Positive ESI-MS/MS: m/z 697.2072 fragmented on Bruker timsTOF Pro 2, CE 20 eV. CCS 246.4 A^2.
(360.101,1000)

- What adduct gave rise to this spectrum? [2M+Na]+
- exact_mass_neutral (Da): 337.1096
- From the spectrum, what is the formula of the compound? C15H19N3O4S
